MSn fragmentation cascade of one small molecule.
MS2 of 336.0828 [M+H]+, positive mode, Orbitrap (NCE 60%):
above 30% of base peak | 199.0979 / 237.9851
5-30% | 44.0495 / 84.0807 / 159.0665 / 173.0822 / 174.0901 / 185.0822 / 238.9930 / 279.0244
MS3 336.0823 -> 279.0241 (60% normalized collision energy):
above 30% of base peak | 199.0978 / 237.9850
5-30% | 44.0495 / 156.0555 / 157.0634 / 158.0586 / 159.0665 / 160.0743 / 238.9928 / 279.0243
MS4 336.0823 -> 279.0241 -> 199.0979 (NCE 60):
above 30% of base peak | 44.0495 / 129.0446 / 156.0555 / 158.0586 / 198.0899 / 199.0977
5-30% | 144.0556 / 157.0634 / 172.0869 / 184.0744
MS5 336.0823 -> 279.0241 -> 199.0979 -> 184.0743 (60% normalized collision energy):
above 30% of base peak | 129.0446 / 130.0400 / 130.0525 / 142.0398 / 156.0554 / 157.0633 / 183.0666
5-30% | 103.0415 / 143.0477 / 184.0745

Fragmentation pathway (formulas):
C14H19BrN5+ -(C3H7N)-> C11H12BrN4+ -(BrH)-> C11H11N4+ -(CH3)-> C10H8N4+
1. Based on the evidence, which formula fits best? C14H18BrN5
2. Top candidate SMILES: CN1CCN(c2ncnc3c2c(Br)cn3C2CC2)CC1
